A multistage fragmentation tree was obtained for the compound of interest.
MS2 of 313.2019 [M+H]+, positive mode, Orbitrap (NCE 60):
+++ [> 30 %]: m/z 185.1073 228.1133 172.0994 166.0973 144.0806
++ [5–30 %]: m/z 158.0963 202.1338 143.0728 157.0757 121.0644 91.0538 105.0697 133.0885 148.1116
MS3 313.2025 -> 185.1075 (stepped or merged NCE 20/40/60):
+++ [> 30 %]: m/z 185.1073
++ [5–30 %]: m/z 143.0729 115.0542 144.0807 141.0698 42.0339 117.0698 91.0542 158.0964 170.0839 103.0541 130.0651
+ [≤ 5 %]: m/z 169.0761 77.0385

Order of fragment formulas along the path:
C18H25N4O+ -(C6H12N2O)-> C12H13N2+
1. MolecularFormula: C18H24N4O
2. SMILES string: Cn1nccc1-c1ccc(CCNC(=O)NC2CCCC2)cc1
3. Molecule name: 3-cyclopentyl-1-{2-[4-(1-methyl-1H-pyrazol-5-yl)phenyl]ethyl}urea
